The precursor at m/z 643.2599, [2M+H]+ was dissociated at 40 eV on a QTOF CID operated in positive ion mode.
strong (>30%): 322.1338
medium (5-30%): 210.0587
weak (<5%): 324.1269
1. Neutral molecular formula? C14H19N5O2S
